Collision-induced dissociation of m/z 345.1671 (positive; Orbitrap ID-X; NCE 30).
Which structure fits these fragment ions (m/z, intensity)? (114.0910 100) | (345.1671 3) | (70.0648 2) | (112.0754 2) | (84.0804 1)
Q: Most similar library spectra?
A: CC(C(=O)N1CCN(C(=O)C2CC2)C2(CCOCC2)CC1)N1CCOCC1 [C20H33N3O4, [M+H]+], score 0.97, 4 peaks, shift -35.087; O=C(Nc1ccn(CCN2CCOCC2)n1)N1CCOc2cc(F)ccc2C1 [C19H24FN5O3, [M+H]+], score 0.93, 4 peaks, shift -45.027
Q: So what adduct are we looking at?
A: [M+H]+
Q: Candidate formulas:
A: C16H20N6O3 (+0.4 ppm), C15H24F4O4 (-3.6 ppm), C11H29ClN6S2 (+4.2 ppm); 31 CHNOPSFCl formulas within 5 ppm
Q: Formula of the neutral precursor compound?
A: C16H20N6O3
Q: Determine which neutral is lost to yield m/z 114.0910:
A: C10H9N5O2
Q: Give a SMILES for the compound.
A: NC(=O)c1ccc(C(=O)Nc2cnn(CCN3CCOCC3)c2)nc1
